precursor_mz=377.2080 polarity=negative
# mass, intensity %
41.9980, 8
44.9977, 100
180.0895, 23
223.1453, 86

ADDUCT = [M+HCOO]-
NEUTRAL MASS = 332.2100
CANDIDATE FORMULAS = C17H30F2N2S (+0.1 ppm), C19H28N2O3 (-0.6 ppm), C13H29N6O2P (+2.5 ppm); 10 CHNOPSFCl formulas within 5 ppm
FORMULA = C19H28N2O3
FRAGMENTS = 223.1453 C12H19N2O2-, 44.9977 CHO2-, 41.9980 CNO-
GROUPS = amide, carbamate, benzene ring
SMILES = C1CCCCC1NC(=O)C(NC(=O)OCc1ccccc1)C(C)C
INSTRUMENT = Orbitrap ID-X
COLLISION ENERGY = NCE 15/20/60 merged
